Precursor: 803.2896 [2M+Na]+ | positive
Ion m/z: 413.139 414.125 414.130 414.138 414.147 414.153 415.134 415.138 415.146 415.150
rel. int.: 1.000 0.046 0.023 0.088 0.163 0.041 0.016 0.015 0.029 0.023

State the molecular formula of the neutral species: C22H22N4OS
Instrument: Bruker timsTOF Pro 2
Which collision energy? 40 eV
Collision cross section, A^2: 278.5
